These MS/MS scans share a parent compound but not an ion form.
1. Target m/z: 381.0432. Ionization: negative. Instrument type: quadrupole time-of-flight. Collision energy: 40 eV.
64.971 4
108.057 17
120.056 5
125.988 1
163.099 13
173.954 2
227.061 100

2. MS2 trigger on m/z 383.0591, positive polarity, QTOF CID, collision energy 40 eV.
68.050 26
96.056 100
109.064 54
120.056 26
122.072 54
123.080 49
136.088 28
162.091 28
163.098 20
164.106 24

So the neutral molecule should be 382.0505 from 381.0432 as [M-H]-, 382.0518 from 383.0591 as [M+H]+.
FORMULA: C15H15ClN4O4S
FRAGMENTS: from the [M-H]- precursor, 227.061 C8H11N4O2S-; 163.099 C8H11N4-; 120.056 C6H6N3-; 108.057 C5H6N3-; 64.971 HO2S-
SMILES: O=C(O)c1cc(Cl)cc(S(=O)(=O)N2CCN(c3cnccn3)CC2)c1
